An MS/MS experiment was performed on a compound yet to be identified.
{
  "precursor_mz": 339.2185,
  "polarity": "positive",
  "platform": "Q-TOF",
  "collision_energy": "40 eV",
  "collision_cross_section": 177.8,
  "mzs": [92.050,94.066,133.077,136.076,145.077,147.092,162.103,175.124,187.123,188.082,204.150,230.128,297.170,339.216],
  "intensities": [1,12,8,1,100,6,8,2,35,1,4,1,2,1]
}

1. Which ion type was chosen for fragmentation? [M+H]+
2. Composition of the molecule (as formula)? C20H26N4O
3. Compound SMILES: CC(CC(=O)NCCc1nc2ccccc2n1C(C)C)n1cccc1
